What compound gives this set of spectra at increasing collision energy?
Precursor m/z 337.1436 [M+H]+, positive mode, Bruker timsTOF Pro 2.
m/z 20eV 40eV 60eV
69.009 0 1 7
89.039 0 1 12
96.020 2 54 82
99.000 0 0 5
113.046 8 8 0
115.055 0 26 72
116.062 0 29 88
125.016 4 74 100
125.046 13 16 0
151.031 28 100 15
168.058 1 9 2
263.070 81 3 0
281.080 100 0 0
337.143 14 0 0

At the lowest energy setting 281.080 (C12H14ClN4O2+) is the base peak; at the highest, 125.016 (C7H6Cl+) is.
Major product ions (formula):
281.080 C12H14ClN4O2+; 263.070 C12H12ClN4O+; 151.031 C9H8Cl+; 125.046 C4H5N4O+; 125.016 C7H6Cl+; 116.062 C9H8+; 115.055 C9H7+; 96.020 C3H2N3O+
Formula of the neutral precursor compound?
C16H21ClN4O2
Best-matching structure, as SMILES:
CC(C)(C)n1cnc(C(=O)NCC(CO)c2ccccc2Cl)n1
Which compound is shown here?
1-tert-butyl-N-[2-(2-chlorophenyl)-3-hydroxypropyl]-1H-1,2,4-triazole-3-carboxamide
